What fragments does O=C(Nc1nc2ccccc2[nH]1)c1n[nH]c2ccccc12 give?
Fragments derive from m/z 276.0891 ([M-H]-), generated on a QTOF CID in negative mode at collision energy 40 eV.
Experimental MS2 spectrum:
117.046 26
132.057 100
158.036 68
233.083 3
